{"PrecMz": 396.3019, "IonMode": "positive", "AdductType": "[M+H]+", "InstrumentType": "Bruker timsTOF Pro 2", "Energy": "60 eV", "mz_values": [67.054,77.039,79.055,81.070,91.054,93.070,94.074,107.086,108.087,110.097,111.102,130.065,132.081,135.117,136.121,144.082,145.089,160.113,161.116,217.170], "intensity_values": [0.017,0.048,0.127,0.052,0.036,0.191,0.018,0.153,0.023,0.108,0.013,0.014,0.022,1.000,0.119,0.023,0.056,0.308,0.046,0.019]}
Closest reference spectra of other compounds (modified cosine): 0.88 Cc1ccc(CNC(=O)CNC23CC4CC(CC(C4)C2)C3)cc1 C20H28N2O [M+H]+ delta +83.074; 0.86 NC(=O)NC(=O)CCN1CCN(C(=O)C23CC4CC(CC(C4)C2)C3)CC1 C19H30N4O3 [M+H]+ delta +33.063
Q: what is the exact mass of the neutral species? 395.2937
Top-ranked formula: C25H37N3O
SMILES: c1(C)ccccc1NC1CCN(C(C)C(=O)NC23CC4CC(CC(C4)C2)C3)CC1
